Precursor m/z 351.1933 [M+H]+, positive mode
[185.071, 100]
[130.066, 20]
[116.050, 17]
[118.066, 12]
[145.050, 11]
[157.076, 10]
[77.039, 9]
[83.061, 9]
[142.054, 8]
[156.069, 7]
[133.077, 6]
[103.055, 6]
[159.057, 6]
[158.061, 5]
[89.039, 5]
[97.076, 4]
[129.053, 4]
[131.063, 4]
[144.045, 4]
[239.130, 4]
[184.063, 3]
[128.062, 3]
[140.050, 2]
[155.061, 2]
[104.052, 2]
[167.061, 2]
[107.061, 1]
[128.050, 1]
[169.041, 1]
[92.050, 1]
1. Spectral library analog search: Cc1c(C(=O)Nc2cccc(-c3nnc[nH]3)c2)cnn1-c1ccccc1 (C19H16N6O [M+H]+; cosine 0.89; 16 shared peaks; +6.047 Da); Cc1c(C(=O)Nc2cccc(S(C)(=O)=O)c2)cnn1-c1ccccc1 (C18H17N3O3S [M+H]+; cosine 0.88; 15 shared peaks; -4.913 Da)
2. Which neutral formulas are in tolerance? C11H24ClFN10 (+0.6 ppm), C19H22N6O (+1.5 ppm), C15H27FN2O6 (+2.0 ppm), C13H26F4N2O4 (+9.0 ppm); 43 CHNOPSFCl formulas within 10 ppm
3. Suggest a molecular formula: C19H22N6O
4. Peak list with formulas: 185.071 C11H9N2O+; 157.076 C10H9N2+; 145.050 C7H5N4+
5. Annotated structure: C1NCCN(C(=O)c2cnn(-c3ccccc3)c2C)C1c1nccn1C
6. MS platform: Bruker timsTOF Pro 2
7. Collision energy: 60 eV
8. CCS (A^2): 190.2
